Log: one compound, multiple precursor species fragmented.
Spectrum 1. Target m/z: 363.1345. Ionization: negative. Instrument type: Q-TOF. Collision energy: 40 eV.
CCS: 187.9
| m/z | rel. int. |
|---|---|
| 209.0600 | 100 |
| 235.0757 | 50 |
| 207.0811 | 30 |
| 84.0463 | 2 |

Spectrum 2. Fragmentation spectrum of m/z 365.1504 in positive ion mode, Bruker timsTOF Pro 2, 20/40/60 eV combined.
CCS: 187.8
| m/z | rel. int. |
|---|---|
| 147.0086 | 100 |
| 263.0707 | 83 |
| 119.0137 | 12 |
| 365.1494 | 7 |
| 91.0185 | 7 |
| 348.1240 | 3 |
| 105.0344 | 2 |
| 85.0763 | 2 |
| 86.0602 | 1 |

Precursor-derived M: 364.1418 from 363.1345 as [M-H]-; 364.1431 from 365.1504 as [M+H]+.
Proposed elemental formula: C21H20N2O4. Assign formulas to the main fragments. from the [M-H]- precursor, 235.0757 C16H11O2-, 207.0811 C15H11O-. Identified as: 4-[(3-methyl-4-oxo-2-phenyl-4H-chromen-8-yl)formamido]butanamide. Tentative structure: Cc1c(-c2ccccc2)oc2c(C(=O)NCCCC(N)=O)cccc2c1=O.
